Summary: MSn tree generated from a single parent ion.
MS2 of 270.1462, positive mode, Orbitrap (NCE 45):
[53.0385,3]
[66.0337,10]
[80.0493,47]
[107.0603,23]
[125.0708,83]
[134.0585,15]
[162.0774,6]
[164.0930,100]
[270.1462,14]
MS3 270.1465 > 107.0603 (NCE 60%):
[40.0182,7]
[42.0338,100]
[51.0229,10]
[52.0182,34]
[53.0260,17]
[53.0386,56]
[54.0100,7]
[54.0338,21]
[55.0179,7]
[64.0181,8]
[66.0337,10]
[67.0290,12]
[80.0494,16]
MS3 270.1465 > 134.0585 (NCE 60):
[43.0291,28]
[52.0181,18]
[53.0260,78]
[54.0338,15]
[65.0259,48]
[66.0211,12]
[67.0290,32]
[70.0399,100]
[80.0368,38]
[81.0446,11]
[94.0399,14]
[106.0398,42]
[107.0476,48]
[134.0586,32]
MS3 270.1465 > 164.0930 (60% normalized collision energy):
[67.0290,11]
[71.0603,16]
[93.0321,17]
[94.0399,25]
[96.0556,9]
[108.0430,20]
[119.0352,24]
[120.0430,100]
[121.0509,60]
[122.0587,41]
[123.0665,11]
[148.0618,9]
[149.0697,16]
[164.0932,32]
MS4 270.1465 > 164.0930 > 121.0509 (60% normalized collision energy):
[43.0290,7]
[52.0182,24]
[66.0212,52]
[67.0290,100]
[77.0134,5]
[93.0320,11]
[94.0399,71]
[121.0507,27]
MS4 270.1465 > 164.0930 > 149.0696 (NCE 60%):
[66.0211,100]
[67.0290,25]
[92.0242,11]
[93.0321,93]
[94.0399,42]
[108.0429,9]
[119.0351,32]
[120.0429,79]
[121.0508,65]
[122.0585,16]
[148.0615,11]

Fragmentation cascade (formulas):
C13H16N7+ -(C7H9N5)-> C6H7N2+
C13H16N7+ -(C7H10N3)-> C6H6N4+
C13H16N7+ -(C6H6N2)-> C7H10N5+ -(C2H5N)-> C5H5N4+
C13H16N7+ -(C6H6N2)-> C7H10N5+ -(CH3)-> C6H7N5+
adduct	[M+H]+
formula	C13H15N7
smiles	n1cn(Cc2cnc(C)cn2)c2ncnc(N(C)C)c12
name	N,N-dimethyl-9-[(5-methylpyrazin-2-yl)methyl]-9H-purin-6-amine
